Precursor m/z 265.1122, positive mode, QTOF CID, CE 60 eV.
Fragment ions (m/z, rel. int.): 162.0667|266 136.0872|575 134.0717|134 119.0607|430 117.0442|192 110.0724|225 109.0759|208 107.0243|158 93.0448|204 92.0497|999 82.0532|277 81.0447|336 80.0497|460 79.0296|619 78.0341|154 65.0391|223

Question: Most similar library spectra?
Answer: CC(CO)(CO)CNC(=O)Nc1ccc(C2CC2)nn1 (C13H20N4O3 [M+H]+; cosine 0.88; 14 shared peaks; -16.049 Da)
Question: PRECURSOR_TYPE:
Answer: [M+H]+
Question: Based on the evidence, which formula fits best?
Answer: C12H16N4OS
Question: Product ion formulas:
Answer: 136.0872 C7H10N3+, 119.0607 C7H7N2+, 81.0447 C4H5N2+, 80.0497 C5H6N+, 79.0296 C4H3N2+
Question: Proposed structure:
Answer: O=C(NCC1CSC1)Nc1ccc(C2CC2)nn1
